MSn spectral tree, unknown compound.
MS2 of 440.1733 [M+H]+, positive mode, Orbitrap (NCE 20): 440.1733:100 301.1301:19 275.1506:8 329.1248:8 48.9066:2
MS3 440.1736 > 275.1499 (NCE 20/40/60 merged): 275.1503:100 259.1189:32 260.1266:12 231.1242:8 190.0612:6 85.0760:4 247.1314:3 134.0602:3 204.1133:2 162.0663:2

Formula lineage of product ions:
C22H23FN5O4+ -(C8H4FNO2)-> C14H19N4O2+
Question: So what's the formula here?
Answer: C22H22FN5O4
Question: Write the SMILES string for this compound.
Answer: CCCc1nc2c3cc(OC)c(OC)cc3n(CC(=O)Nc3ccc(F)cc3)c(=O)n2n1
